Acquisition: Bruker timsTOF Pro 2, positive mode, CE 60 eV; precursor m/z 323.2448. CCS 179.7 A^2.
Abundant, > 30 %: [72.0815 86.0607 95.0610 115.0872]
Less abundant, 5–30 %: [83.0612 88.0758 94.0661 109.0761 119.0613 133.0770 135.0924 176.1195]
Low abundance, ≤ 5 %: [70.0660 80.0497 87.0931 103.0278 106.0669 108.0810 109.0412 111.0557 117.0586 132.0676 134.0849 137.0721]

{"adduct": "[M+H]+", "neutral_mass": "322.2369", "formula": "C17H30N4O2", "fragments": "135.0924 C8H11N2+, 115.0872 C5H11N2O+, 95.0610 C5H7N2+, 86.0607 C4H8NO+, 72.0815 C4H10N+", "smiles": "O1CCC(CN(CC)CC(=O)NC(C)(C)C)C1c1ccnn1C"}
